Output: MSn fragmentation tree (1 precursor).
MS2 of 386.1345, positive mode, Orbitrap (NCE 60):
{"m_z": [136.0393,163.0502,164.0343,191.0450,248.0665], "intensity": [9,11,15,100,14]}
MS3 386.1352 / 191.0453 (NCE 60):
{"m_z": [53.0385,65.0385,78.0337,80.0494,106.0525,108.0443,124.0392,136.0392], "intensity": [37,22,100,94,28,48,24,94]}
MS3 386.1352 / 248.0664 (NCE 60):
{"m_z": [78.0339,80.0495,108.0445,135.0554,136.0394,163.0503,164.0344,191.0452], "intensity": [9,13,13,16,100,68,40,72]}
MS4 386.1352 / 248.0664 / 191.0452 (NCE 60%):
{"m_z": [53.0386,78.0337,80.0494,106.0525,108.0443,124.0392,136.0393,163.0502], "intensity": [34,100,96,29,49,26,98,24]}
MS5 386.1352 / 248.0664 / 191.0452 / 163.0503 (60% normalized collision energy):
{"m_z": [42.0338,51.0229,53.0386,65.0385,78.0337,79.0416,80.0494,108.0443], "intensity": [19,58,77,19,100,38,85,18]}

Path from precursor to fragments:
C19H20N3O6+, minus C10H13NO3 gives C9H7N2O3+
C19H20N3O6+, minus C8H10O2 gives C11H10N3O4+, minus C2H3NO gives C9H7N2O3+, minus CO gives C8H7N2O2+
ADDUCT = [M+H]+
FORMULA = C19H19N3O6
SMILES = COc1cccc(C2C3=C(COC3=O)Nc3c2c(=O)n(C)c(=O)n3C)c1OC
